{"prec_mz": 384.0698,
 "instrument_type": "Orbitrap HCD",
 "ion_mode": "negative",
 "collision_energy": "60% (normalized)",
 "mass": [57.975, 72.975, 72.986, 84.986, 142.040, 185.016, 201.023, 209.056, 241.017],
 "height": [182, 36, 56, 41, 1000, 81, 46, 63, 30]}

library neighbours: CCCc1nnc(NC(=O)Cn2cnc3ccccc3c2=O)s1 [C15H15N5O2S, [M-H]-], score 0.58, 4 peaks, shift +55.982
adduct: [M-H]-
formula: C16H15N7OS2
precursor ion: C16H14N7OS2-
smiles: CC(C)c1nnc(NC(=O)CSc2nnc3c(n2)[nH]c2ccccc23)s1
